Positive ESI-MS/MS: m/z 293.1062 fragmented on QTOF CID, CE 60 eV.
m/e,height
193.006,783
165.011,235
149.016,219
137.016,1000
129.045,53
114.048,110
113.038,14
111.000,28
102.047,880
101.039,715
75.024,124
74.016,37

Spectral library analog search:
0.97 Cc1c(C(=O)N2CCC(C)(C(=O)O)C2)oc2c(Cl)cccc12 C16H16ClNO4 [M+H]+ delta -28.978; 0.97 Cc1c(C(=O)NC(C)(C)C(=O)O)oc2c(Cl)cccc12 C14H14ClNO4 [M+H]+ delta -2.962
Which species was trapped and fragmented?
[M+H]+
Formula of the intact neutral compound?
C15H17ClN2O2
SMILES:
Cc1c(C(=O)N2CCCC(N)C2)oc2ccc(Cl)cc12
